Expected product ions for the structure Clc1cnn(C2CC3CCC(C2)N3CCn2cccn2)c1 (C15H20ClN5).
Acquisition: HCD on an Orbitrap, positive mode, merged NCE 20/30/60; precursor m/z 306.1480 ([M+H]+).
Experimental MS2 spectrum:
{"msms": [[44.0493, 2], [56.0491, 4], [67.0538, 22], [80.0490, 3], [91.0538, 17], [93.0695, 25], [94.0647, 7], [95.0600, 3], [108.0804, 4], [111.0552, 3], [136.1119, 74], [204.1496, 72], [238.1107, 36], [306.1480, 100]]}
